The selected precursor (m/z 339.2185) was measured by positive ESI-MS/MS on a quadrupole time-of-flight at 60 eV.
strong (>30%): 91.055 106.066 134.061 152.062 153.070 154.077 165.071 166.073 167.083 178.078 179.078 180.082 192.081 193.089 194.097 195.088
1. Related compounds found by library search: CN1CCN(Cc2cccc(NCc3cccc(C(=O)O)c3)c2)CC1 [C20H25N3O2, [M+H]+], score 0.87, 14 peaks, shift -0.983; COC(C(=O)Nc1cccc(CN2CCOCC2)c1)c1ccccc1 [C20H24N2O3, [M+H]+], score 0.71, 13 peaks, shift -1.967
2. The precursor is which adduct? [M+H]+
3. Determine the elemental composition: C20H26N4O
4. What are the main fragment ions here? 194.097 C14H12N+, 193.089 C14H11N+, 180.082 C13H10N+
5. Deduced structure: CN1CCN(Cc2cccc(NCc3cccc(C(N)=O)c3)c2)CC1
